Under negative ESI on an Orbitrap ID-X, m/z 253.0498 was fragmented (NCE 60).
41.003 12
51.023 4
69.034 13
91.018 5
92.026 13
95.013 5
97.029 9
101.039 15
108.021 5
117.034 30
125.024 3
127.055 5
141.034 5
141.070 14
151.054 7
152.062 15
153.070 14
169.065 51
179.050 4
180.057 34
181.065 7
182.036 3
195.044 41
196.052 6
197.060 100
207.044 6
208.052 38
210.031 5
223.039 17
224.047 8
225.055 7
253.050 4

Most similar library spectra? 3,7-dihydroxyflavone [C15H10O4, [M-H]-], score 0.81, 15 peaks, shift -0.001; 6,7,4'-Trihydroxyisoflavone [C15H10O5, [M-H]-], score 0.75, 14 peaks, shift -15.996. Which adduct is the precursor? [M-H]-. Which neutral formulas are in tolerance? C10H11ClN4O2 (+0.1 ppm), C7H11F5O4 (-2.7 ppm), C15H10O4 (-3.3 ppm); 16 CHNOPSFCl formulas within 5 ppm. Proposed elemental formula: C15H10O4. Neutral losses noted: CO (carbon monoxide) to 225.055. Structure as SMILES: O=c1c(O)c(-c2ccccc2)oc2ccc(O)cc12. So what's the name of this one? 3,6-Dihydroxyflavone.
